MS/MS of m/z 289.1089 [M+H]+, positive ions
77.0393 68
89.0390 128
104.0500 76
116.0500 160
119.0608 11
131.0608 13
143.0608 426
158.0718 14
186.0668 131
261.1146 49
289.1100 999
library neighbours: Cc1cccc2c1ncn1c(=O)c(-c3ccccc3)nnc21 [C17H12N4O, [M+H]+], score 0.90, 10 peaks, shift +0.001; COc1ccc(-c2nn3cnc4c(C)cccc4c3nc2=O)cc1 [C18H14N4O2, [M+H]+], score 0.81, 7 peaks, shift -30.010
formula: C17H12N4O
precursor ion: C17H13N4O+
fragments: 261.1146 C16H13N4+; 77.0393 C6H5+
diagnostic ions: 77.0393 = phenyl
smiles: Cc1ccc2ncn3nc(-c4ccccc4)c(=O)nc3c2c1
name: 10-methyl-3-phenyl-2H-[1,2,4]triazino[2,3-c]quinazolin-2-one
instrument: Bruker timsTOF Pro 2
collision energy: 20/40/60 eV combined
ccs: 163.6
